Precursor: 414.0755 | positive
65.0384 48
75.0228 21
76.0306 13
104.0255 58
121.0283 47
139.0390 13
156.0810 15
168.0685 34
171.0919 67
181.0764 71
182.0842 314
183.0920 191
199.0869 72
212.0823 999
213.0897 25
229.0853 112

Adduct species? [M+H]+
Formula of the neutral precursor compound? C19H15N3O6S
Formula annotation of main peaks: 212.0823 C12H10N3O+; 199.0869 C12H11N2O+; 183.0920 C12H11N2+; 181.0764 C12H9N2+; 171.0919 C11H11N2+; 121.0283 C7H5O2+; 104.0255 C7H4O+
Predicted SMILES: Cc1cc([N+](=O)[O-])c(NS(=O)(=O)c2cccc(C(=O)O)c2)cc1-c1cccnc1
Name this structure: Alofanib
Instrument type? Orbitrap ID-X
Energy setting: NCE 60%
